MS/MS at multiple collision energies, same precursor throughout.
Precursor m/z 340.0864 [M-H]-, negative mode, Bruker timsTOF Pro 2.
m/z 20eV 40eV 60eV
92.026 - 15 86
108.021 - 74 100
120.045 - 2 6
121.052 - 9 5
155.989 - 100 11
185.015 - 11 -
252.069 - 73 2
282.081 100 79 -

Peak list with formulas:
282.081 C13H16NO4S-, 252.069 C12H14NO3S-, 185.015 C7H7NO3S-, 155.989 C6H4O3S-, 92.026 C6H4O-
What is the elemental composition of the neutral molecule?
C15H19NO6S
Assigned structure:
C1C=C(CN(C)S(=O)(=O)c2ccc(OCC(=O)O)cc2)COC1
